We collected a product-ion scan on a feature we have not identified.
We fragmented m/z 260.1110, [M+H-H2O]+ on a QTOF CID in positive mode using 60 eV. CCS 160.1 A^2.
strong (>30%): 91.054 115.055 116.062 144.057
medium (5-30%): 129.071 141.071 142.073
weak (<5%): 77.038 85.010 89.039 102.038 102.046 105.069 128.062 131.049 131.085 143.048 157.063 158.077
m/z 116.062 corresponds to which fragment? C9H8+
What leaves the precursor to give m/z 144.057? C5H10NS
Key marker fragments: 91.054 = benzyl/tropylium, 77.038 = phenyl
Elemental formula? C15H19NO2S
What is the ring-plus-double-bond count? 7
Q: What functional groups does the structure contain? amide, benzene ring
Structure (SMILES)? Cc1ccccc1C1CC1C(=O)NC1CCS(=O)C1
